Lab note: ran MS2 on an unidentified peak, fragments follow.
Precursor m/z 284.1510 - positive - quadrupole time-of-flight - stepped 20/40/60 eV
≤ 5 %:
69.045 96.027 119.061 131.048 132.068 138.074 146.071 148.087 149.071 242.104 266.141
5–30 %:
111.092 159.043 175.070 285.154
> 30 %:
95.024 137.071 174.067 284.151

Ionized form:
[M+H]+
From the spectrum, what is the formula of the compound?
C15H17N5O
Putative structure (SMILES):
C(CC)n1nccc1C(=O)Nc1nc2ccccc2n1C
